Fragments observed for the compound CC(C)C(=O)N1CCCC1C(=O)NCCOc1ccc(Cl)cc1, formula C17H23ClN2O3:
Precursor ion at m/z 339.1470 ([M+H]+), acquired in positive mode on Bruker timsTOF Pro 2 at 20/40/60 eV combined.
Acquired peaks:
LARGE (> 30 %):
70.0668 [C4H8N+]	140.1078 [C8H14NO+]	168.1027 [C9H14NO2+]
MEDIUM (5–30 %):
269.1065 [C13H18ClN2O2+]
CCS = 179.6
